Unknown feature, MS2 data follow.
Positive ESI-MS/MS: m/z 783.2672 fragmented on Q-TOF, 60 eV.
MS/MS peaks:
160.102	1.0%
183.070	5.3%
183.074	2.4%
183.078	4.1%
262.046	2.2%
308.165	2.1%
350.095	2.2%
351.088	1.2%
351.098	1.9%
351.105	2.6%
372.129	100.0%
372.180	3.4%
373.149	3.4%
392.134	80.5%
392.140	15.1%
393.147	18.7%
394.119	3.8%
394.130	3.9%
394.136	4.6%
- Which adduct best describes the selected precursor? [2M+H]+
- MolecularFormula: C15H20F3N5O2S
- Predicted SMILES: CC(C)n1cnc(S(=O)(=O)NCC2CCc3nc(C(F)(F)F)cn3C2)c1
